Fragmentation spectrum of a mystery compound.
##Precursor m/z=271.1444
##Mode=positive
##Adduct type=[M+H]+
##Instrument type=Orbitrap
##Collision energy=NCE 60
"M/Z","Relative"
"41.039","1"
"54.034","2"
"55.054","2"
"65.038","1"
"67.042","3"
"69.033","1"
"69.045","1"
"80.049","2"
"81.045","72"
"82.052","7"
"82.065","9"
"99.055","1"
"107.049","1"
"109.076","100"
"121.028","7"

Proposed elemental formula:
C16H18N2O2
Annotated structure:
c1cc(OCCCc2cnc[nH]2)ccc1C(=O)C1CC1
Name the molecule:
ciproxifan
